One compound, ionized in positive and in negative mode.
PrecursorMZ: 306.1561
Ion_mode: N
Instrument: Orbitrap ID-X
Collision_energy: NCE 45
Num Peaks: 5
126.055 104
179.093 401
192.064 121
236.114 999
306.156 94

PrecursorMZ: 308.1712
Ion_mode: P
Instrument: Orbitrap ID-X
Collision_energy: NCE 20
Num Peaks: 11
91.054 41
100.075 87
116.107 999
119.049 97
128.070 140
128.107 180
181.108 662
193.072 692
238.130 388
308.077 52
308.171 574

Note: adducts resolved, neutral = 307.1634 from 306.1561 as [M-H]-, 307.1639 from 308.1712 as [M+H]+.
Question: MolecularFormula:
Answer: C14H21N5O3
Question: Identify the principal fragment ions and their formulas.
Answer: from the [M-H]- precursor, 236.114 C10H14N5O2-; 192.064 C8H8N4O2-; 179.093 C8H11N4O-; 126.055 C6H8NO2-
Question: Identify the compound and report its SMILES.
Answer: CCCC(=O)NCC(=O)Nc1cnc(N2CCOCC2)nc1
